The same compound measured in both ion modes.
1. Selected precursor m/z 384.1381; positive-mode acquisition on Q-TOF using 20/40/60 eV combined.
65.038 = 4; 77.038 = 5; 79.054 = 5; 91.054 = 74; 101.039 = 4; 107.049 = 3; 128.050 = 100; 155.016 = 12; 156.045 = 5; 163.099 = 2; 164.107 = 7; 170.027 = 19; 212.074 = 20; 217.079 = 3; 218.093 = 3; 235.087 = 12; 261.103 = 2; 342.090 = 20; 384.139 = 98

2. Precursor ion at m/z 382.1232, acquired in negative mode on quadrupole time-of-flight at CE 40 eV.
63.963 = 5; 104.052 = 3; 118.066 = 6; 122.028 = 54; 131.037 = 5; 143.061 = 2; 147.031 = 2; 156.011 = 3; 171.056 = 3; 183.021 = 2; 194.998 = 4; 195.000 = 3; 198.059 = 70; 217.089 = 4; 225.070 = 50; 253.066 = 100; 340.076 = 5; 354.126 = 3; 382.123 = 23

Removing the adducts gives 383.1308 from 384.1381 as [M+H]+, 383.1305 from 382.1232 as [M-H]-.
Proposed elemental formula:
C20H21N3O3S
Peak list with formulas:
from the [M-H]- precursor, 225.070 C10H13N2O2S-, 198.059 C9H12NO2S-, 131.037 C8H5NO-, 122.028 C3H8NO2S-, 118.066 C8H8N-
Deduced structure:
c1cccc2nc(C(=O)NCc3cccc(S(=O)(=O)NC(C)C)c3)ccc12
